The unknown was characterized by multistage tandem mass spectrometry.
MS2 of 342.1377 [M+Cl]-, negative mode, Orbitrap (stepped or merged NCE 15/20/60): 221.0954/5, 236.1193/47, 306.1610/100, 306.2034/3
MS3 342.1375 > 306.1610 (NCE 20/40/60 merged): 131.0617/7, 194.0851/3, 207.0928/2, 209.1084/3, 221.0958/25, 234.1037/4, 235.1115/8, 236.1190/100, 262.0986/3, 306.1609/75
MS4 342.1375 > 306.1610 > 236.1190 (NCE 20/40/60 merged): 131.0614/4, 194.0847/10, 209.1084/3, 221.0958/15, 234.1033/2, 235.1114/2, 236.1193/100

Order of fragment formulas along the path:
C19H21ClN3O- -(ClH)-> C19H20N3O- -(C4H6O)-> C15H14N3-
- Top-ranked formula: C19H21N3O
- Suggested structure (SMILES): CCCC(=O)Nc1cc(-c2nc3ccc(C)cc3[nH]2)ccc1C
- What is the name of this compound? N-[2-METHYL-5-(6-METHYL-1H-1,3-BENZODIAZOL-2-YL)PHENYL]BUTANAMIDE
